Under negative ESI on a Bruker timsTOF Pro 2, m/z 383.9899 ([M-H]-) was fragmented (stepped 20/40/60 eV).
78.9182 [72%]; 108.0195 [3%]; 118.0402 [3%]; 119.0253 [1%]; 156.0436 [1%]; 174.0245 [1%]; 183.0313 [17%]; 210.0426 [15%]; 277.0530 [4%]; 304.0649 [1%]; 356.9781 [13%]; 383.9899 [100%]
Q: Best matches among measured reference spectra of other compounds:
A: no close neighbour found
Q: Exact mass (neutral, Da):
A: 384.9975
Q: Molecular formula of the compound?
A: C16H9BrFN5O
Q: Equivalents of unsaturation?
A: 14
Q: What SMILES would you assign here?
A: n1cccc(C#N)c1-n1cc(NC(=O)c2ccc(F)cc2Br)cn1
